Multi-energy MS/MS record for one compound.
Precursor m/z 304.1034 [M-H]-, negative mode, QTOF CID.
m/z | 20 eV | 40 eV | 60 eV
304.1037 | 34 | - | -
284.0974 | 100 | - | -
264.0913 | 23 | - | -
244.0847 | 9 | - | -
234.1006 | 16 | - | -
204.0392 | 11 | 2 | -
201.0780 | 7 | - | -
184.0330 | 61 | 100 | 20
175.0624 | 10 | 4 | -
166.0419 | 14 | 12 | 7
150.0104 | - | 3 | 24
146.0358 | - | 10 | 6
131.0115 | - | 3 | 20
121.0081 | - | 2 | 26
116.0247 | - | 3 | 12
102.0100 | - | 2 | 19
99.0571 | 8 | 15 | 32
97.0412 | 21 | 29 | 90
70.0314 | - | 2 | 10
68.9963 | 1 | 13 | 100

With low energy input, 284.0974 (C11H12F2N5O2-) is the prominent product ion; with high energy input, 68.9963 (CF3-) is.
{"fragments": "284.0974 C11H12F2N5O2-, 264.0913 C11H11FN5O2-, 234.1006 C10H12N5O2-, 204.0392 C7H5F3N3O-, 184.0330 C7H4F2N3O-, 175.0624 C8H7N4O-, 166.0419 C7H5FN3O-, 116.0247 C6H2N3-", "formula": "C11H14F3N5O2", "smiles": "Cn1cc(C(NC(=O)N2CCNC(=O)C2)C(F)(F)F)cn1", "name": "3-oxo-N-[2,2,2-trifluoro-1-(1-methyl-1H-pyrazol-4-yl)ethyl]piperazine-1-carboxamide"}
